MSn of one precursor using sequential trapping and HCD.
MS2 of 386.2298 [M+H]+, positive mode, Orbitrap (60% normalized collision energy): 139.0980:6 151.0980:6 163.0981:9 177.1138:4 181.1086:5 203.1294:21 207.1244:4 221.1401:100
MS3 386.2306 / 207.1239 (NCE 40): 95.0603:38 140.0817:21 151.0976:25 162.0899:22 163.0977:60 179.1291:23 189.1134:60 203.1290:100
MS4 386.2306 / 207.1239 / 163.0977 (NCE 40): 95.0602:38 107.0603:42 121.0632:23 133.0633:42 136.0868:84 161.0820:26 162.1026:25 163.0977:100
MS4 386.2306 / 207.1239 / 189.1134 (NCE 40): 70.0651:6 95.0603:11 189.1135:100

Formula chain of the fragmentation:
C19H28N7O2+, minus C9H13N3O gives C10H15N4O+, minus C2H4O gives C8H11N4+
C19H28N7O2+, minus C9H13N3O gives C10H15N4O+, minus H2O gives C10H13N4+
Formula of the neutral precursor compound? C19H27N7O2. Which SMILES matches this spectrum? CN(C)c1cc(N2CC(O)CC2CNC(=O)C2CC(n3ccnc3)C2)ncn1.
